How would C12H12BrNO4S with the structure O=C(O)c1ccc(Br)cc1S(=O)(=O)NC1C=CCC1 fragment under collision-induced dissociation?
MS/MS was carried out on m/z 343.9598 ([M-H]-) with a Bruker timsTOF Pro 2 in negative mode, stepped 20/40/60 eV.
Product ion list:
78.920:31 218.913:2 233.923:8 299.970:100
CCS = 249.4
